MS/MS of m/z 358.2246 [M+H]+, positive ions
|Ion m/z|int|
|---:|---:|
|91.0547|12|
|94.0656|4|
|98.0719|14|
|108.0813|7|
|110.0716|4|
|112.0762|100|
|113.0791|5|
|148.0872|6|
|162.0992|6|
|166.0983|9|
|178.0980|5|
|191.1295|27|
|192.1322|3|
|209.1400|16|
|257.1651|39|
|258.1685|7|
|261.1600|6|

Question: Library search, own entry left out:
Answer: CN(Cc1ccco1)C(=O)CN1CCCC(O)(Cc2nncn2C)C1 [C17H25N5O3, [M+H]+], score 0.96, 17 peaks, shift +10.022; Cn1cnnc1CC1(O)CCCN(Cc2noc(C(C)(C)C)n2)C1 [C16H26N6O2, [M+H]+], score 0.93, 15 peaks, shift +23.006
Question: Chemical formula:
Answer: C19H27N5O2
Question: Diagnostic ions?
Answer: 91.0547 = benzyl/tropylium
Question: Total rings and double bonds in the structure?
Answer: 9
Question: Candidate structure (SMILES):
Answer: CN(Cc1ccccc1)C(=O)CN1CCCC(O)(Cc2nncn2C)C1
Question: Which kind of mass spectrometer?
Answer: Bruker timsTOF Pro 2
Question: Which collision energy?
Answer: 40 eV
Question: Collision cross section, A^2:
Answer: 186.6
